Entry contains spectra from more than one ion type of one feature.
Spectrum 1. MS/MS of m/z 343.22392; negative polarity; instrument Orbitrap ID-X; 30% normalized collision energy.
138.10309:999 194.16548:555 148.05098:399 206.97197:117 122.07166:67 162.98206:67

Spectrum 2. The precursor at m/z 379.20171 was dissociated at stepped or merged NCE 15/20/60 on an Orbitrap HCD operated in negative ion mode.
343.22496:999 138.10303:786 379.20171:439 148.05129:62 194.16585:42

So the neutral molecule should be 344.2312 from 343.22392 as [M-H]-; 344.2323 from 379.20171 as [M+Cl]-.
{"formula": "C18H28N6O", "fragments": "from the [M-H]- precursor, 194.16548 C11H20N3-; 148.05098 C7H6N3O-; 138.10309 C7H12N3-; 122.07166 C6H8N3-", "smiles": "n1(C(C)(C)C)nc(C(C)(C)C)cc1NC(=O)NCc1ccnc(C)n1"}
